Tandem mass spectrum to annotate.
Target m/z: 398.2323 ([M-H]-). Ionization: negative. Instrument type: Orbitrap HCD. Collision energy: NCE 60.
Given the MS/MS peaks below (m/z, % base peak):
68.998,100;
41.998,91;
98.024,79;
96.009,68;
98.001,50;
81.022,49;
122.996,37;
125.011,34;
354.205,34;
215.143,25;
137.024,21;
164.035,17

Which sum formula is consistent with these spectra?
C24H33NO4
State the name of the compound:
Altersetin
Top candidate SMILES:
CC=CC=CC1C=CC2CC(C)CCC2C1(C)C(O)=C1C(=O)NC(C(C)O)C1=O
